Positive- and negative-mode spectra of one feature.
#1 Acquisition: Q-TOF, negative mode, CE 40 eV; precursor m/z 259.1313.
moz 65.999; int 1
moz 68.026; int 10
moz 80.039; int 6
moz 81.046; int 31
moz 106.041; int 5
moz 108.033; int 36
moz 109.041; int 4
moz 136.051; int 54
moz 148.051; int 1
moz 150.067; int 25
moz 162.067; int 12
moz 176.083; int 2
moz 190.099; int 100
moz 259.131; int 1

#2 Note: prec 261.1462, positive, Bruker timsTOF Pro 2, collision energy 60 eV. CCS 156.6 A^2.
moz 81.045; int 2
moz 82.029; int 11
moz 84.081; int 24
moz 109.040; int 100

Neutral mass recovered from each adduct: 260.1386 from 259.1313 as [M-H]-; 260.1389 from 261.1462 as [M+H]+.
formula	C12H16N6O
fragments	from the [M-H]- precursor, 190.099 C10H12N3O-, 162.067 C8H8N3O-, 150.067 C7H8N3O-, 136.051 C6H6N3O-, 81.046 C4H5N2-
smiles	Cc1[nH]ncc1C(=O)N1CCCC(n2ccnn2)C1
